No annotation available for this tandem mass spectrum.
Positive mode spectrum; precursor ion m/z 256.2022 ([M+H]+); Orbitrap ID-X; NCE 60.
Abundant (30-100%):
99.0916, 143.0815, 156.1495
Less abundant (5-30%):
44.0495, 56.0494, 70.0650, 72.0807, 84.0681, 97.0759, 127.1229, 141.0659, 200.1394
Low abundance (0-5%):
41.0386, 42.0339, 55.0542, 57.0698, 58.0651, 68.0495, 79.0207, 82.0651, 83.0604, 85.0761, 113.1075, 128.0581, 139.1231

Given [M+H]+, one obtains M = 256.2022 - 1.0073 = 255.1949 Da.
We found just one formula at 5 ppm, C13H25N3O2, with +1.0 ppm error and RDBE 3.
Fragment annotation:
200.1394 C9H18N3O2+, loss of butene (C4H8)
156.1495 C8H18N3+, loss of a Boc group, as isobutene + CO2 (C5H8O2)
143.0815 C6H11N2O2+, loss of C7H15N
99.0916 C5H11N2+, loss of C8H15NO2
97.0759 C5H9N2+, loss of C8H17NO2
70.0650 C4H8N+, loss of C9H18N2O2
56.0494 C3H6N+, loss of C10H20N2O2
Substructure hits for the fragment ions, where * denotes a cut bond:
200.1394 *OC(=O)N1CCN(CC2CNC2)CC1
156.1495 *N1CCN(CC2CNC2)CC1
143.0815 *CN1CCN(C(=O)O*)CC1
70.0650 *CC1CNC1
The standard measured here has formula C13H25N3O2 and structure CC(C)(C)OC(=O)N1CCN(CC2CNC2)CC1.
